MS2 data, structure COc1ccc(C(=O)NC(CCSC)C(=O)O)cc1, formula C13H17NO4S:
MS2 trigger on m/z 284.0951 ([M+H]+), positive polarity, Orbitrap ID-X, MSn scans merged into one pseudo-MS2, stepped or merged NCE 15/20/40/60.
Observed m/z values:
productMz = np.array([51.023,61.011,63.023,64.031,77.039,79.054,92.026,95.049,104.052,125.060,135.044])
intensity = np.array([11,5,9,11,37,4,32,18,5,7,100])
annotation = ["","C2H5S+","C5H3+","C5H4+","C6H5+","C6H7+","C6H4O+","C6H7O+","C4H10NS+","","C8H7O2+"]
